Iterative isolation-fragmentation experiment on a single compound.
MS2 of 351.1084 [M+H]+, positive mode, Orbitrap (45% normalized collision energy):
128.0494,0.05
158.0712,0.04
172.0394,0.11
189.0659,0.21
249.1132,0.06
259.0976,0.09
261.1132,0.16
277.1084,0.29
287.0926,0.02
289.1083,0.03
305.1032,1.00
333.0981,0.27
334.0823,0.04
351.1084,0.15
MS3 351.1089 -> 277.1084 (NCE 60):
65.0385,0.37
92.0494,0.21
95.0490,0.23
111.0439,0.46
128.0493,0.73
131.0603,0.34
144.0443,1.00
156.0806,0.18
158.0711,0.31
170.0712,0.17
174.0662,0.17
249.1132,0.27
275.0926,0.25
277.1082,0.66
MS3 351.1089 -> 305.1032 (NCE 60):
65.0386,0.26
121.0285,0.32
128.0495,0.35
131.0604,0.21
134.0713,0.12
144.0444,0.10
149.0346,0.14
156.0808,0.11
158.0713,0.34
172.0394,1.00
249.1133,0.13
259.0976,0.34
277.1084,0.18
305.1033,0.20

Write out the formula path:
C18H15N4O4+ -(C2H2O3)-> C16H13N4O+
C18H15N4O4+ -(CH2O2)-> C17H13N4O2+
Formula: C18H14N4O4
Smiles: c1cnc(Nc2cccc(C(=O)O)c2)nc1Nc1cccc(C(=O)O)c1
